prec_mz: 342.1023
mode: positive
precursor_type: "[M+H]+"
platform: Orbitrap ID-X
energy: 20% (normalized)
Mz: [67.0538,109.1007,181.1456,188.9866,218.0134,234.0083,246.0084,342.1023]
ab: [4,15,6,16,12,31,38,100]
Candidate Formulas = C17H21Cl2NO2 (+0.3 ppm), C16H15N5O2S (+1.1 ppm), C10H18Cl2FN7O (+4.8 ppm); 41 CHNOPSFCl formulas within 5 ppm
Formula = C17H21Cl2NO2
Fragments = 246.0084 C10H10Cl2NO2+, 234.0083 C9H10Cl2NO2+, 188.9866 C8H7Cl2O+
Groups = amide, benzene ring, aryl chloride
Smiles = CC(Oc1ccc(Cl)cc1Cl)C(=O)NCCC1=CCCCC1
